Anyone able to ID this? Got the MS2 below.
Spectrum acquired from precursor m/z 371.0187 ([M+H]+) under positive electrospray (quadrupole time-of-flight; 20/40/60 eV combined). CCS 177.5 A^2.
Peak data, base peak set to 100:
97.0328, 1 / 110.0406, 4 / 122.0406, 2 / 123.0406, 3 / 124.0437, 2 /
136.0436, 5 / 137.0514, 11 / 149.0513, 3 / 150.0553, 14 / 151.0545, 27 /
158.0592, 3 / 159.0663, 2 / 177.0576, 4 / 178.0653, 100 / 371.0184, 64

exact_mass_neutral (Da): 370.0103
What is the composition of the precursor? C14H10ClF2N4O2S+
Main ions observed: 177.0576 C8H6FN4+, 110.0406 C6H5FN+
Neutral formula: C14H9ClF2N4O2S
Functional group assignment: aniline nitrogen, sulfonamide, benzene ring, aryl fluoride, aryl chloride
Deduced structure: O=S(=O)(Nc1cc(-c2nc[nH]n2)ccc1F)c1c(F)cccc1Cl
